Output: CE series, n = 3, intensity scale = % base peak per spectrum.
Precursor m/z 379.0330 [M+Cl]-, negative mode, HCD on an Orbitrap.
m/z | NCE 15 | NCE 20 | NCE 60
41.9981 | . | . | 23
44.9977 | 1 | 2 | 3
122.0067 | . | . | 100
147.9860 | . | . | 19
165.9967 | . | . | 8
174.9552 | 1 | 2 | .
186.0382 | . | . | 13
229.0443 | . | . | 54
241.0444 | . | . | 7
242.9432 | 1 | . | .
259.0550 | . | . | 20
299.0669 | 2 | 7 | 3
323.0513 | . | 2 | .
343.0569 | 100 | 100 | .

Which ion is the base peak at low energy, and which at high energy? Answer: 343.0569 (C14H13F2N2O4S-) and 122.0067 (C6H4NS-), respectively.
Top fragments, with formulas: 343.0569 C14H13F2N2O4S-; 259.0550 C13H11N2O2S-; 229.0443 C12H9N2OS-; 147.9860 C7H2NOS-; 122.0067 C6H4NS-; 41.9981 CNO-. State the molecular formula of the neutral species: C14H14F2N2O4S. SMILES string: O=C(NC1CCOCCC1(F)F)c1cc2sc(C(=O)O)cc2[nH]1.
